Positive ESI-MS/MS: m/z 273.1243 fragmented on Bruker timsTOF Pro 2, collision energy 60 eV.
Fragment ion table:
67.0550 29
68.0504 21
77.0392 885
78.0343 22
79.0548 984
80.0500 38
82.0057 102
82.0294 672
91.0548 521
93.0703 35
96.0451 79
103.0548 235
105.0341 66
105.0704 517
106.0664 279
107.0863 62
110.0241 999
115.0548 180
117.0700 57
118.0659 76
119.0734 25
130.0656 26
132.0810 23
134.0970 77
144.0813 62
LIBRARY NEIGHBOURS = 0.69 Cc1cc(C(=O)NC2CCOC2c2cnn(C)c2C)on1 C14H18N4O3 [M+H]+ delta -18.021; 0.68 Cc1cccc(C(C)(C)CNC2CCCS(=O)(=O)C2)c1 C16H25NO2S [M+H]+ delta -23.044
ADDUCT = [M+H]+
FORMULA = C15H16N2O3
FRAGMENTS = 110.0241 C5H4NO2+, 91.0548 C7H7+, 82.0294 C4H4NO+, 79.0548 C6H7+, 77.0392 C6H5+
SMILES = C1=CC2CCC1C1C(=O)N(Cc3cc(C)on3)C(=O)C21
